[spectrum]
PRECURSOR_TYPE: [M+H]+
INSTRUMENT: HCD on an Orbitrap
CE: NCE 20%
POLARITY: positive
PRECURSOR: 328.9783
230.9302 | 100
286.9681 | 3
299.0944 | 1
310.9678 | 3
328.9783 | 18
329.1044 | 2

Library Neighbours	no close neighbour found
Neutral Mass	327.9709
Formula	C11H9IN2O2
Fragments	310.9678 C11H8IN2O+, 230.9302 C7H4IO+
Smiles	Cc1cc(NC(=O)c2ccccc2I)no1
